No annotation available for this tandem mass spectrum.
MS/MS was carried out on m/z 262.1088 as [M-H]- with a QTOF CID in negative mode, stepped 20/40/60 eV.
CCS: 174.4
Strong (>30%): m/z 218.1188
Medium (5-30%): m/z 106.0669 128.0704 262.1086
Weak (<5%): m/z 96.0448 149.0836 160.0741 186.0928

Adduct [M-H]- -> M = 262.1088 + 1.0073 = 263.1161 Da
For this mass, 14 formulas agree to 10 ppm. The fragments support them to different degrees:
C14H17NO4 +1.2 ppm, 100%
C11H18FNO5 -3.1 ppm, 100%
C8H18N5O3P +5.1 ppm, 100%
Tied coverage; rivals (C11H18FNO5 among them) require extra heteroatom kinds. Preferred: C14H17NO4, +1.2 ppm, RDBE 7.
Major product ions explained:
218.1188 C13H16NO2-, loss of carbon dioxide (CO2)
186.0928 C12H12NO-, loss of C2H4O3
128.0704 C6H10NO2-, loss of C8H6O2
106.0669 C7H8N-, loss of C7H8O4
96.0448 C5H6NO-, loss of C9H10O3
Compound: 5-(3-methoxycyclobutaneamido)-2-methylbenzoic acid. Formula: C14H17NO4. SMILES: COC1CC(C(=O)Nc2ccc(C)c(C(=O)O)c2)C1.
